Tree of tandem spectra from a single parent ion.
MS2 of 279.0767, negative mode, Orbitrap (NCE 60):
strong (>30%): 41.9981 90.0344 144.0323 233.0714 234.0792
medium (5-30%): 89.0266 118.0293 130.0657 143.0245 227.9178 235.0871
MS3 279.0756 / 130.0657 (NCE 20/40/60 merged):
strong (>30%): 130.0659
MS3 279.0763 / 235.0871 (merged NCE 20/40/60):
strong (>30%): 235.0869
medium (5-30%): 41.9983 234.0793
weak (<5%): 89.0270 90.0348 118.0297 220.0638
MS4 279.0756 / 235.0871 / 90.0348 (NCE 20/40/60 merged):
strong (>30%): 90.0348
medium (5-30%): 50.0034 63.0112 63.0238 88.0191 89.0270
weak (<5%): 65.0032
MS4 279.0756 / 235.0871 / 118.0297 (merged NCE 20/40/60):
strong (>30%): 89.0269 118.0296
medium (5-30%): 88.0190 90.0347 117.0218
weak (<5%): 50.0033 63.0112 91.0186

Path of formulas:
C16H11N2O3-, minus CO2 gives C15H11N2O-
ADDUCT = [M-H]-
FORMULA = C16H12N2O3
SMILES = Cc1ccc(-c2noc(-c3ccc(C(=O)O)cc3)n2)cc1
